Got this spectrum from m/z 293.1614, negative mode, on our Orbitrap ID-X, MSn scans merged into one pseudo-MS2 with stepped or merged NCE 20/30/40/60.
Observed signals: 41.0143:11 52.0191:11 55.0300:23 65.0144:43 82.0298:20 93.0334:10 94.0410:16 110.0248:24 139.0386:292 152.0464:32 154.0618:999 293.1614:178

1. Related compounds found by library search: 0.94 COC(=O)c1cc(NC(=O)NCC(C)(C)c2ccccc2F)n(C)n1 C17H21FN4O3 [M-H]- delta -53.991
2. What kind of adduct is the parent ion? [M-H]-
3. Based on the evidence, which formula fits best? C14H22N4O3
4. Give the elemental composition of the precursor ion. C14H21N4O3-
5. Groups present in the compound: ester; methoxy; urea; pyrazole
6. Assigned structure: COC(=O)c1cc(NC(=O)NCC2(C(C)C)CC2)n(C)n1
